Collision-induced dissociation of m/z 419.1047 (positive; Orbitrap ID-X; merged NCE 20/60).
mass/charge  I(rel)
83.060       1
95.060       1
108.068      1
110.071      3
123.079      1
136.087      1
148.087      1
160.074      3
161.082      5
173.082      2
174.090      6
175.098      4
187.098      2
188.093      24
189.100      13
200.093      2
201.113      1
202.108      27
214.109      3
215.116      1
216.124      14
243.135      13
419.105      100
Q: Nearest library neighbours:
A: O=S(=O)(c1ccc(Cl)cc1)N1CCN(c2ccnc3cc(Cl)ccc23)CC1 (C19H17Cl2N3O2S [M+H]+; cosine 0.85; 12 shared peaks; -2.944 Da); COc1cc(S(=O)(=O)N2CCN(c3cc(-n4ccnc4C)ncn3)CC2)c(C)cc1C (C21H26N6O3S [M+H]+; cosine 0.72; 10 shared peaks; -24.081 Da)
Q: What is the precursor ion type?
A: [M+H]+
Q: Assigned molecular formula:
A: C18H19ClN6O2S
Q: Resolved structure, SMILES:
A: O=S(=O)(c1cccc(Cl)c1)N1CCN(c2cnn3c(C4CC4)nnc3c2)CC1
Q: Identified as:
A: 1-(3-CHLOROBENZENESULFONYL)-4-{3-CYCLOPROPYL-[1,2,4]TRIAZOLO[4,3-B]PYRIDAZIN-7-YL}PIPERAZINE
